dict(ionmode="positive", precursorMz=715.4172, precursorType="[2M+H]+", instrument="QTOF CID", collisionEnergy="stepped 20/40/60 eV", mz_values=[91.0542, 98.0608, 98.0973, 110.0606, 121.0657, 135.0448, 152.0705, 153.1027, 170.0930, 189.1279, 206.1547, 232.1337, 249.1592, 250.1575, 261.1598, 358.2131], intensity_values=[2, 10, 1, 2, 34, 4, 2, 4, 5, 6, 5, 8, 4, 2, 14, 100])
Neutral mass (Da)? 357.2052. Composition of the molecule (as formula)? C20H27N3O3. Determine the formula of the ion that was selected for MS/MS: C40H55N6O6+. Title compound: 1-[(3,5-dimethyl-1,2-oxazol-4-yl)methyl]-3-{[1-(2-methoxyphenyl)cyclopentyl]methyl}urea. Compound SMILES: COc1ccccc1C1(CNC(=O)NCc2c(C)noc2C)CCCC1.
